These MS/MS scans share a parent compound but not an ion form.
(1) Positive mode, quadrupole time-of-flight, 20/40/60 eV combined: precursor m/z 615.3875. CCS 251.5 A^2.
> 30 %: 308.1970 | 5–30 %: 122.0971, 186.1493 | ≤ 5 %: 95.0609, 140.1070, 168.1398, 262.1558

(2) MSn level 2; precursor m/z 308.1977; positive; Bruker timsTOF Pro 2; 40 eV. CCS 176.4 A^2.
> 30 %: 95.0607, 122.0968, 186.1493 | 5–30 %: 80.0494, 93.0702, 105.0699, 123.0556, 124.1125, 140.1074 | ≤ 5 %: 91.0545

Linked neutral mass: 307.1901 from 615.3875 as [2M+H]+, 307.1904 from 308.1977 as [M+H]+
Question: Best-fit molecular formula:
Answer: C16H25N3O3
Question: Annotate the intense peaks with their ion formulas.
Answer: from the [M+H]+ precursor, 186.1493 C10H20NO2+, 140.1074 C8H14NO+, 122.0968 C8H12N+, 95.0607 C5H7N2+, 93.0702 C7H9+
Question: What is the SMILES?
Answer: CCOC1CC(O)C12CCN(C(=O)Cc1cc(C)[nH]n1)CC2
Question: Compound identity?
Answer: 1-{1-ethoxy-3-hydroxy-7-azaspiro[3.5]nonan-7-yl}-2-(5-methyl-1H-pyrazol-3-yl)ethan-1-one
